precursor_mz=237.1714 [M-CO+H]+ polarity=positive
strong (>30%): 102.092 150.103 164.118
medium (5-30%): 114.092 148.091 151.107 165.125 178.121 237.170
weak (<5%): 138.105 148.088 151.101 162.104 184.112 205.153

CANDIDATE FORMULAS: C13H20N4O2 (+1.6 ppm), C10H21FN4O3 (-2.8 ppm), C11H25N2O3P (-4.7 ppm), C8H21ClN8 (+4.8 ppm), C12H24O6 (+6.6 ppm); 7 CHNOPSFCl formulas within 10 ppm
FORMULA: C13H20N4O2
SMILES: COCCN1CCN(c2nc(C)cnc2C)CC1=O
INSTRUMENT: Bruker timsTOF Pro 2
COLLISION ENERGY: 20 eV
CCS: 151.2
